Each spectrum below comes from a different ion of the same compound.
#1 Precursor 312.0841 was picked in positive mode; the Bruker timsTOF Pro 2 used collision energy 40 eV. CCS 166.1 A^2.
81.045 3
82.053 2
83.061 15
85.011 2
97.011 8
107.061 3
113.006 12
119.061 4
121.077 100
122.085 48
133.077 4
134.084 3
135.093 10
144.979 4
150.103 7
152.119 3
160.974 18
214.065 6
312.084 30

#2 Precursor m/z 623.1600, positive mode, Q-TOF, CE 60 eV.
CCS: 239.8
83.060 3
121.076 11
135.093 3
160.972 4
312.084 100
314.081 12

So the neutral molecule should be 311.0768 from 312.0841 as [M+H]+; 311.0764 from 623.1600 as [2M+H]+.
Formula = C13H17N3O2S2
Fragments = from the [2M+H]+ precursor, 312.084 C13H18N3O2S2+, 160.972 C5H5O2S2+, 121.076 C7H9N2+
Smiles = Cc1ccc(S(=O)(=O)NCC2CCn3ccnc3C2)s1
Name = N-({5H,6H,7H,8H-imidazo[1,2-a]pyridin-7-yl}methyl)-5-methylthiophene-2-sulfonamide
